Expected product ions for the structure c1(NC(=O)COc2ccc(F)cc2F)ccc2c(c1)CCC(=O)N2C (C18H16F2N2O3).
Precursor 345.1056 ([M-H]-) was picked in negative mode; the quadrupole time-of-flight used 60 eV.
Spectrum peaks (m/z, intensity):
89.003, 271
109.009, 198
129.016, 1000
225.085, 270
238.057, 35
253.077, 66
253.084, 26
254.081, 35
254.086, 46
Collision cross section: 185.9
